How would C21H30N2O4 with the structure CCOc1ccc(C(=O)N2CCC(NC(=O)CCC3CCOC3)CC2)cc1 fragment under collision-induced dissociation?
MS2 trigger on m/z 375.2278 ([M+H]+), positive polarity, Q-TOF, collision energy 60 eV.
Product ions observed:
93.0343 = 21% C6H5O+, 121.0290 = 100% C7H5O2+, 149.0609 = 11% C9H9O2+
Ion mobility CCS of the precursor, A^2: 191.8
